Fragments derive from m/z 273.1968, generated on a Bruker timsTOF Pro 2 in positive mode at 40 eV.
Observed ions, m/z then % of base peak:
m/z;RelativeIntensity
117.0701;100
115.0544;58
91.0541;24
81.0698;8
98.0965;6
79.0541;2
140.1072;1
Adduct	[M+H]+
Neutral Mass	272.1889
Precursor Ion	C17H25N2O+
Fragments	117.0701 C9H9+, 115.0544 C9H7+, 98.0965 C6H12N+, 91.0541 C7H7+, 81.0698 C6H9+
Diagnostic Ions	91.0541 = benzyl/tropylium
Formula	C17H24N2O
Rdbe	7
Groups	amide; secondary amine; benzene ring
Smiles	CC(=O)NC1CCC(NCC2Cc3ccccc32)CC1
